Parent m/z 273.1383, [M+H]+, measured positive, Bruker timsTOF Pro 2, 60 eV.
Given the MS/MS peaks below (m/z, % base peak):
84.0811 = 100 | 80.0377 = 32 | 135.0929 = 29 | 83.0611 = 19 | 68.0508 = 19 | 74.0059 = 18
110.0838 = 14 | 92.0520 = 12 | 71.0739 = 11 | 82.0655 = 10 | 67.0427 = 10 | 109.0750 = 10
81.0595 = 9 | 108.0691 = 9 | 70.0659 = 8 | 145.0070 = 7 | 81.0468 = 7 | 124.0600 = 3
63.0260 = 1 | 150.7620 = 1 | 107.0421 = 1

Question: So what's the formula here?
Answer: C11H20N4O2S
Question: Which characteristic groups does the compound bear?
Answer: tertiary amine; sulfonamide; imidazole
Question: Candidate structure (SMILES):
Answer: CCn1cc(S(=O)(=O)N2CC(N(C)C)C2)nc1C
